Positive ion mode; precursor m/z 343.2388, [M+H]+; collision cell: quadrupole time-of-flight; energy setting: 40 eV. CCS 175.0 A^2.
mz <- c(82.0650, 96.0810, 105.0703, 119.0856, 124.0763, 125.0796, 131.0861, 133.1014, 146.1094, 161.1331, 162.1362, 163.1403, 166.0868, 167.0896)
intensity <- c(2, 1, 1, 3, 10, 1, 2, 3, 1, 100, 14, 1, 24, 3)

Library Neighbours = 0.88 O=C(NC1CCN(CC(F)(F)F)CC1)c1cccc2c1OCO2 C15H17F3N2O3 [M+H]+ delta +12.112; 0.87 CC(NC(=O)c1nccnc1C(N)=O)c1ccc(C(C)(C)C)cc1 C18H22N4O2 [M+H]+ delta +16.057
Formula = C21H30N2O2
Fragments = 166.0868 C9H12NO2+, 161.1331 C12H17+, 124.0763 C7H10NO+
Smiles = Cc1noc(C)c1C(C)CC(=O)NCc1c(C)c(C)c(C)c(C)c1C
